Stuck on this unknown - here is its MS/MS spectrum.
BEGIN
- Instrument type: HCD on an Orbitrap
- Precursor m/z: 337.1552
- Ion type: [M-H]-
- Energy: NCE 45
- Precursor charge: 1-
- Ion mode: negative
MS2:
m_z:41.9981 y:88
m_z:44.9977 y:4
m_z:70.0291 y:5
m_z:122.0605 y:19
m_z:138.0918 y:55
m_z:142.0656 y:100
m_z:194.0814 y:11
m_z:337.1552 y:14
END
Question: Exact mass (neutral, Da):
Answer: 338.1630
Question: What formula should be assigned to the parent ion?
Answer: C20H21N2O3-
Question: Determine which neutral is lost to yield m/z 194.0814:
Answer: C10H9N
Question: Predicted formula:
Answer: C20H22N2O3
Question: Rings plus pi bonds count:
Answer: 11
Question: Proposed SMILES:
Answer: O=C(O)C12CCC(C(=O)NCCc3cnc4ccccc4c3)(CC1)C2
